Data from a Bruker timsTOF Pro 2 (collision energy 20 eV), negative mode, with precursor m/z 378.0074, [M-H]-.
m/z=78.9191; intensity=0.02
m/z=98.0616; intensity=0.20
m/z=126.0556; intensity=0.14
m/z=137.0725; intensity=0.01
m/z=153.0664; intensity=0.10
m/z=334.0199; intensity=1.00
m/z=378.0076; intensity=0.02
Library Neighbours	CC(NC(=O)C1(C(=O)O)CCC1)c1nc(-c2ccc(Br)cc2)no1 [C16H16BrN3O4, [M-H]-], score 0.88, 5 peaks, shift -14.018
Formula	C15H14BrN3O4
Smiles	O=C(O)C1(C(=O)NCc2nc(-c3cccc(Br)c3)no2)CCC1
